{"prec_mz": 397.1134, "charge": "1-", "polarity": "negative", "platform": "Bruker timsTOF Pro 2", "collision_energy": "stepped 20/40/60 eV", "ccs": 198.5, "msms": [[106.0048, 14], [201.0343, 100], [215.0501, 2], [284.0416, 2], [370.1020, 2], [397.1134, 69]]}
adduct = [M-H]-
candidate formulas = C20H19FN4O2S (-1.5 ppm), C13H24F5N2O2PS (-2.4 ppm), C20H28ClO2PS (-7.4 ppm), C15H24F6OS2 (+8.5 ppm); 171 CHNOPSFCl formulas within 10 ppm
formula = C20H19FN4O2S
fragments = 106.0048 C4N3O-
groups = tertiary amine, nitrile, benzene ring, morpholine, thiophene, aryl fluoride
smiles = N#Cc1nc(-c2ccc(F)cc2)oc1NCC(c1cccs1)N1CCOCC1
